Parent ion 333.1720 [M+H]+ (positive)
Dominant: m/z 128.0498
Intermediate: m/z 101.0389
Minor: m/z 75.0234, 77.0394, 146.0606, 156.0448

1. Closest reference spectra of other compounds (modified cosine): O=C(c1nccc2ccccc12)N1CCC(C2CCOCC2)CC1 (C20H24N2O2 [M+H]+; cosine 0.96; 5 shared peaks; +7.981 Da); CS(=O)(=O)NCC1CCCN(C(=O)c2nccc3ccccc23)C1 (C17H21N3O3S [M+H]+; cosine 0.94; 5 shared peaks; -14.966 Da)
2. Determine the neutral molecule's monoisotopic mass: 332.1637
3. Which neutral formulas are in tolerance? C10H21FN10S (-2.5 ppm), C20H20N4O (+3.0 ppm), C12H24F4N4S (-3.2 ppm), C15H26FN2O3P (-5.4 ppm); 40 CHNOPSFCl formulas within 10 ppm
4. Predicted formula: C20H20N4O
5. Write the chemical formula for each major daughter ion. 156.0448 C10H6NO+; 128.0498 C9H6N+; 77.0394 C6H5+
6. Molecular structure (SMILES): Cc1ccnc(N2CCN(C(=O)c3cncc4ccccc34)CC2)c1
7. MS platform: Bruker timsTOF Pro 2
8. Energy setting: 60 eV
9. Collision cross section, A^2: 179.1
